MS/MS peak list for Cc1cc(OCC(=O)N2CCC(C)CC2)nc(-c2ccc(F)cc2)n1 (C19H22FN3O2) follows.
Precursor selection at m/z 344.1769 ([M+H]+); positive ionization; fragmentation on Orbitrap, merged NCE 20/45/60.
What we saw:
44.049 3% / 56.049 24% / 69.069 3% / 70.065 7% / 98.096 81% / 112.112 30% / 140.106 12% / 344.176 100%
